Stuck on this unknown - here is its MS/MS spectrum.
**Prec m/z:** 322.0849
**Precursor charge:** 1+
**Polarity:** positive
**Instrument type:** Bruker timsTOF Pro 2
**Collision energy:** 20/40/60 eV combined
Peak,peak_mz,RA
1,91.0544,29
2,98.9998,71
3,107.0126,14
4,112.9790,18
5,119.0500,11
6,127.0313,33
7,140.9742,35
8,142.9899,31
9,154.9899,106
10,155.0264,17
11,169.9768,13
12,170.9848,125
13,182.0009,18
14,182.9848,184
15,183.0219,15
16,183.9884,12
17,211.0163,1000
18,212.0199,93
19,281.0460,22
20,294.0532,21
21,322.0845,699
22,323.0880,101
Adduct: [M+H]+
Formula: C16H16ClNO4
Rdbe: 9
Smiles: C#CC1COCCN1C(=O)c1cc(Cl)c2c(c1)OCCCO2
